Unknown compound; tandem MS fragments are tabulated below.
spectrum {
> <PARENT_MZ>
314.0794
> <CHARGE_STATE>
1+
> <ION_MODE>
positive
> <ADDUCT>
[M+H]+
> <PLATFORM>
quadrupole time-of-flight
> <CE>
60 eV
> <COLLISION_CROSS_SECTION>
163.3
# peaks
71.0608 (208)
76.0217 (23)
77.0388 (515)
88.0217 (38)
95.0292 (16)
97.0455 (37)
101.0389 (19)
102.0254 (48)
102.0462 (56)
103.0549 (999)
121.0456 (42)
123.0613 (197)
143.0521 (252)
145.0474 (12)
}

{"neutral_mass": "313.0719", "precursor_ion": "C13H17FN3OS2+", "fragments": "123.0613 C8H8F+, 121.0456 C8H6F+, 77.0388 C6H5+", "diagnostic_ions": "77.0388 = phenyl", "formula": "C13H16FN3OS2", "rdbe": "7", "smiles": "n1sc(N(C)C)nc1CS(=O)C(C)c1ccccc1F"}
